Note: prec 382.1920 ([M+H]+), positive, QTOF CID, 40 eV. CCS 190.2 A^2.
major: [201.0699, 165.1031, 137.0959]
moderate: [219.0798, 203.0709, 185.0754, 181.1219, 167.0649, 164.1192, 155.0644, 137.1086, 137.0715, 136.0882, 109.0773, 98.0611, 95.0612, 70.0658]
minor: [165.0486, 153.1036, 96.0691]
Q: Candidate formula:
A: C17H27N5O3S
Q: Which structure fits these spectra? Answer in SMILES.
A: CCc1nn(C)c(CC)c1S(=O)(=O)NC1CCCOC1c1cnn(C)c1
